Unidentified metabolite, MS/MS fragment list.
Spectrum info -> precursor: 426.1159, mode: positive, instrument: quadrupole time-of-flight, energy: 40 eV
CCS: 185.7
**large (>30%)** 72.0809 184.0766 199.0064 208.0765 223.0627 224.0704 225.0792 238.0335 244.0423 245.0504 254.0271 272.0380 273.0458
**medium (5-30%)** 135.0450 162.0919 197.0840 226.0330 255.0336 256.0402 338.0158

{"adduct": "[M+H]+", "formula": "C18H23N3O5S2", "smiles": "CCN(CC)S(=O)(=O)c1cc(C(=O)Nc2cccc(S(N)(=O)=O)c2)ccc1C"}
